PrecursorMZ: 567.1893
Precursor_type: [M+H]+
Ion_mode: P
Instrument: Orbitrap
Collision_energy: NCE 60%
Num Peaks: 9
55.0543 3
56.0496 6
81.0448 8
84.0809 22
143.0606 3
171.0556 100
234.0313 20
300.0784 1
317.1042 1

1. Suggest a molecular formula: C27H25F3N8OS
2. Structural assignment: N#Cc1cc2cc(CN3CCC(Nc4ncnc5sc(CC(F)(F)F)cc45)CC3)c(O)cc2n1Cc1cn[nH]c1
